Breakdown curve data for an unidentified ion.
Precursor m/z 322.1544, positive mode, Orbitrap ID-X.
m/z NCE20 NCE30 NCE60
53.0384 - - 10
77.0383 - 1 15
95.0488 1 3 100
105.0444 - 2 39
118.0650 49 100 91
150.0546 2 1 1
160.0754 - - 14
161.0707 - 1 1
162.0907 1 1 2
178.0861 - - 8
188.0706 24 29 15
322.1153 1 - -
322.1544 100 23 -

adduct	[M+H]+
formula	C19H19N3O2
smiles	CC(=NNC(=O)c1cccc(N2CCCC2=O)c1)c1ccccc1
